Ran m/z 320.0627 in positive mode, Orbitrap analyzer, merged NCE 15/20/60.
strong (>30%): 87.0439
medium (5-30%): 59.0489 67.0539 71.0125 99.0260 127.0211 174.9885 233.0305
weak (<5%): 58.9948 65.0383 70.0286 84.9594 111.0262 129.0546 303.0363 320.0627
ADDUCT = [M+H]+
FORMULA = C12H17NO5S2
RDBE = 5
GROUPS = amide; sulfonamide; thiophene
SMILES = Cc1cc(S(=O)(=O)NC(=O)CC2OCCCO2)sc1C
